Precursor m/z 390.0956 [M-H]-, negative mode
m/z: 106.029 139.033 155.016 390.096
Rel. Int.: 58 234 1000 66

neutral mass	391.1024
formula	C18H21N3O3S2
precursor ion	C18H20N3O3S2-
fragments	155.016 C7H7O2S-; 139.033 C6H7N2S-
smiles	Cc1ccc(S(=O)(=O)N2CCCC2C(=O)Nc2nc3c(s2)CCC3)cc1
instrument	Orbitrap ID-X
collision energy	45% (normalized)
